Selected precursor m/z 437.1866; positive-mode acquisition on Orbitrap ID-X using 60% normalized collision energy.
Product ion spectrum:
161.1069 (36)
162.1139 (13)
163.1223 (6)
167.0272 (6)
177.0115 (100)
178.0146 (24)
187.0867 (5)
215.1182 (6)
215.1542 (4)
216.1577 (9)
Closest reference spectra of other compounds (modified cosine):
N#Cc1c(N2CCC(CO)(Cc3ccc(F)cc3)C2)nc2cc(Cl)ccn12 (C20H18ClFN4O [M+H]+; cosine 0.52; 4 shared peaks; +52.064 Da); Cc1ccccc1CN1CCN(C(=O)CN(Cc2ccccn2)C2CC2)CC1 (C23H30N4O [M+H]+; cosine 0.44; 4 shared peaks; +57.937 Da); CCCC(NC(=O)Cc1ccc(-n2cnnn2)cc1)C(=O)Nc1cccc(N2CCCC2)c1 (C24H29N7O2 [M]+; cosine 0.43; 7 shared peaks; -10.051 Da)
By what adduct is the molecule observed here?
[M]+
Based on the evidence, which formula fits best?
C23H27N5O2S
Suggested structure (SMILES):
c12cc(C(=O)NC(CCC)C(=O)Nc3cccc(N4CCCC4)c3)cnc1snc2C
